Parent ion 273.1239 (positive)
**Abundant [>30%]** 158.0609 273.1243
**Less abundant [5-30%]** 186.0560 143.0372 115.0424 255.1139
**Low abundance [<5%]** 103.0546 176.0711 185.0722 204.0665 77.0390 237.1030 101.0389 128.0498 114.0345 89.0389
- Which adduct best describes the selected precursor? [M+H]+
- Suggest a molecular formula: C15H16N2O3
- Peak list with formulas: 255.1139 C15H15N2O2+, 186.0560 C11H8NO2+, 158.0609 C10H8NO+, 143.0372 C9H5NO+, 115.0424 C8H5N+
- Which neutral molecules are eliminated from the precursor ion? H2O (water) to 255.1139
- Double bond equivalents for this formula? 9
- What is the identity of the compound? 6-methoxy-N-[(1s,3s)-3-hydroxycyclobutyl]quinoline-2-carboxamide
- SMILES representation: COc1ccc2nc(C(=O)NC3CC(O)C3)ccc2c1
- Which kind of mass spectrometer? Bruker timsTOF Pro 2
- CE: stepped 20/40/60 eV
- CCS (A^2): 165.4
